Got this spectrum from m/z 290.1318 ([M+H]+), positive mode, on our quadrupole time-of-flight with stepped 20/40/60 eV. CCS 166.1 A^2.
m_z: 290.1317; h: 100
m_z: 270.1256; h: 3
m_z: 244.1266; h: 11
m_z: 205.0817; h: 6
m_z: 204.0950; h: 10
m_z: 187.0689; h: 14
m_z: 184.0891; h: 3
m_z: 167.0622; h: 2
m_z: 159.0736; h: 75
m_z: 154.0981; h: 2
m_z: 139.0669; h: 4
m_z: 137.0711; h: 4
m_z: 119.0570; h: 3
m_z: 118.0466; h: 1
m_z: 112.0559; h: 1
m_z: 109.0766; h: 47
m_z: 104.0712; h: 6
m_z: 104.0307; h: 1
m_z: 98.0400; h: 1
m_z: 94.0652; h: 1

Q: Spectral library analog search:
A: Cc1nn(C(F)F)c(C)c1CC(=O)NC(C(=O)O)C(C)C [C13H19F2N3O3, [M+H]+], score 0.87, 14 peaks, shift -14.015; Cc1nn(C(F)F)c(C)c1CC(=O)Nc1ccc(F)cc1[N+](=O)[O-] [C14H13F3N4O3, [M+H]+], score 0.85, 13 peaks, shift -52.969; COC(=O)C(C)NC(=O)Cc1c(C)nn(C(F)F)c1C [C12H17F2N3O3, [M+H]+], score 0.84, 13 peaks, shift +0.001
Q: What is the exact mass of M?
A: 289.1238
Q: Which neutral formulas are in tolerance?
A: C7H21ClFN7S (-2.2 ppm), C12H17F2N3O3 (+2.5 ppm), C12H20FN3O2S (-5.2 ppm), C20H16FN (-7.5 ppm); 26 CHNOPSFCl formulas within 10 ppm
Q: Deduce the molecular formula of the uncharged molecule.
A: C12H17F2N3O3
Q: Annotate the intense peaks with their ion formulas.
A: 244.1266 C11H16F2N3O+, 204.0950 C8H12F2N3O+, 187.0689 C8H9F2N2O+, 159.0736 C7H9F2N2+, 139.0669 C7H8FN2+, 137.0711 C7H9N2O+, 104.0712 C4H10NO2+
Q: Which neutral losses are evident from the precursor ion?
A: CH2O2 (formic acid (or H2O + CO)) to 244.1266
Q: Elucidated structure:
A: Cc1nn(C(F)F)c(C)c1CC(=O)NC(C)(C)C(=O)O
